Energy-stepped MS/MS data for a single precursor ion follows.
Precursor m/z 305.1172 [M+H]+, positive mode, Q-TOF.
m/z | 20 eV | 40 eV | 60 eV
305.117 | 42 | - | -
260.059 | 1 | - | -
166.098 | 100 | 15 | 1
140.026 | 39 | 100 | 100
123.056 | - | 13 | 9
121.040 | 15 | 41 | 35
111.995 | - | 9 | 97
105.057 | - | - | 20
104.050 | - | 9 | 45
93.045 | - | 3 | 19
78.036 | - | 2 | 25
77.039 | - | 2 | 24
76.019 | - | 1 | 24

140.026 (C7H7ClN+) becomes the base peak at high energy, while 166.098 (C8H12N3O+) holds that role at low energy.
Q: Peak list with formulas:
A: 166.098 C8H12N3O+; 140.026 C7H7ClN+; 123.056 C6H7N2O+; 121.040 C6H5N2O+; 111.995 C5H3ClN+; 105.057 C7H7N+; 104.050 C7H6N+; 93.045 C5H5N2+
Q: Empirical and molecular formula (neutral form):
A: C15H17ClN4O
Q: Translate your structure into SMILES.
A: Clc1ccc(C(C)Nc2ccc(C(=O)N(C)C)cn2)nc1
